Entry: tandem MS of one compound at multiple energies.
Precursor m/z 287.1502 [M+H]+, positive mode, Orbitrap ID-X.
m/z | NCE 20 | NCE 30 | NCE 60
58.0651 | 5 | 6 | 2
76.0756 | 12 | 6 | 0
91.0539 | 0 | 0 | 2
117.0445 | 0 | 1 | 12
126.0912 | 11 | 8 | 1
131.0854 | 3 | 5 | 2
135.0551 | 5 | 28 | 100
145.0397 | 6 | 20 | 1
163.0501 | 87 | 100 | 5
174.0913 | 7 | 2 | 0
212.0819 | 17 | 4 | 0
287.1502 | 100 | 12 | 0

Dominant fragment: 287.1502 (C15H19N4O2+) at low energy, 135.0551 (C7H7N2O+) at high energy.
Question: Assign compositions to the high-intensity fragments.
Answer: 212.0819 C12H10N3O+, 145.0397 C8H5N2O+, 135.0551 C7H7N2O+, 126.0912 C7H12NO+, 117.0445 C7H5N2+, 76.0756 C3H10NO+
Question: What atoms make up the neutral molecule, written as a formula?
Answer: C15H18N4O2
Question: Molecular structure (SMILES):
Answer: CN1CCOC2CN(C(=O)c3ccc4cc[nH]c4n3)CC21
